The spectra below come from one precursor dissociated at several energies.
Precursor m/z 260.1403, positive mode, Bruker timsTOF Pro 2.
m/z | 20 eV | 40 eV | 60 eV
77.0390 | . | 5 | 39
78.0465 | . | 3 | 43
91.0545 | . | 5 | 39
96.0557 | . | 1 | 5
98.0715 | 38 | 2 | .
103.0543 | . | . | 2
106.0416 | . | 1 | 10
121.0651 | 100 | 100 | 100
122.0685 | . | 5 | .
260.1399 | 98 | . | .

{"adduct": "[M+H]+", "formula": "C14H17N3O2", "smiles": "COc1ccc(CCC(=O)Nc2cnn(C)c2)cc1"}
